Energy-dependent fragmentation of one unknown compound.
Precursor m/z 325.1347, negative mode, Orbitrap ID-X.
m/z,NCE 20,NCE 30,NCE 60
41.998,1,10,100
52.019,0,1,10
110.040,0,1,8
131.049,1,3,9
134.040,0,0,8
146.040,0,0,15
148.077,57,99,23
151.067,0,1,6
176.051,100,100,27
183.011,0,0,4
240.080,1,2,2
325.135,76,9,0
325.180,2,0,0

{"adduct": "[M-H]-", "formula": "C19H19FN2O2", "smiles": "O=C(CCc1ccccc1)NC1CC(=O)N(c2ccc(F)cc2)C1"}
